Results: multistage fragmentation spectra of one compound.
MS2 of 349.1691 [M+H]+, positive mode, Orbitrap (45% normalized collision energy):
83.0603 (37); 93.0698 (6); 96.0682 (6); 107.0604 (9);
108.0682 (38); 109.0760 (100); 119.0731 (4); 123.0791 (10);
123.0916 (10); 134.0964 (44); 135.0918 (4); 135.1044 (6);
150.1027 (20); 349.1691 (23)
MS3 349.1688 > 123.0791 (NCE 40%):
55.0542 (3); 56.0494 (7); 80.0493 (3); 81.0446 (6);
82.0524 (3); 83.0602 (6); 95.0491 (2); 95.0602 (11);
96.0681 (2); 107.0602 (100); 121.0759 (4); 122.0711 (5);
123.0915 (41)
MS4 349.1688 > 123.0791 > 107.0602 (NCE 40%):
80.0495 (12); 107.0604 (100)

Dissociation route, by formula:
C17H25N4O2S+ -(C11H16NO2S)-> C6H9N3+ -(H2N)-> C6H7N2+
FORMULA: C17H24N4O2S
SMILES: Cc1ccc(S(=O)(=O)N2CCC(c3nccn3C)C2)cc1N(C)C
NAME: N,N,2-trimethyl-5-{[3-(1-methyl-1H-imidazol-2-yl)pyrrolidin-1-yl]sulfonyl}aniline
